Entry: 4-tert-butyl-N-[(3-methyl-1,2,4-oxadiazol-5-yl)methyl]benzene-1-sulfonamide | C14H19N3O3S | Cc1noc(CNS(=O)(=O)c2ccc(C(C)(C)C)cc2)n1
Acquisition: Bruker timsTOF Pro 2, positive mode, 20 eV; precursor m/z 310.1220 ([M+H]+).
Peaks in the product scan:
# >30%
133.102	197.064
# 5-30%
161.108	199.062	292.111	310.123
